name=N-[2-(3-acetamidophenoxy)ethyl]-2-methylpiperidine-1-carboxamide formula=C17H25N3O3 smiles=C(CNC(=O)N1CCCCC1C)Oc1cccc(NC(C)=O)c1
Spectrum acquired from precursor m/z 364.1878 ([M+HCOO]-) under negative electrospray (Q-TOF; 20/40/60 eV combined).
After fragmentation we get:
+++ [30-100%]: m/z 150.056	219.077	318.183
++ [5-30%]: m/z 108.045	134.025
+ [0-5%]: m/z 149.048
